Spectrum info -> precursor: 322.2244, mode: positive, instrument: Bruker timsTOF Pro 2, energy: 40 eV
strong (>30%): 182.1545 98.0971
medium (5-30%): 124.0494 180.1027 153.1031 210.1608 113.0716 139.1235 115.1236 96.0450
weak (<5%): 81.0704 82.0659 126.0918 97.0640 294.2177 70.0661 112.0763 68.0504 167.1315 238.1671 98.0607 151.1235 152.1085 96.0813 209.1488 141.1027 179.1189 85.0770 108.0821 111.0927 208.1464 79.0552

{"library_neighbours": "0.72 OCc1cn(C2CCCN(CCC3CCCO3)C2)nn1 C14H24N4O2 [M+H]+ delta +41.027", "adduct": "[M+H]+", "formula": "C16H27N5O2", "groups": "amide, piperazine", "smiles": "CC1CN(C(=O)C(C)(C)C)CC(C)N1C(=O)Cc1cnnn1C", "name": "1-{3,5-dimethyl-4-[2-(1-methyl-1H-1,2,3-triazol-5-yl)acetyl]piperazin-1-yl}-2,2-dimethylpropan-1-one"}
